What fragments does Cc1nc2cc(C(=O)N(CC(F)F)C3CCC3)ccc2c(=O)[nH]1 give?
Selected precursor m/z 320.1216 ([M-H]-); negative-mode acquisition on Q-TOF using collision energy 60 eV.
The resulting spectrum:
HIGH [above 30% of base peak]: m/z 158.0488 [C9H6N2O-]
MID [5-30%]: m/z 183.0562, 184.0518 [C10H6N3O-], 226.0623 [C12H8N3O2-]
LOW [below 5%]: m/z 89.0259, 143.0252 [C8H3N2O-], 172.0639, 252.0770 [C14H10N3O2-]
Ion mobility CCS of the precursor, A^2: 176.9
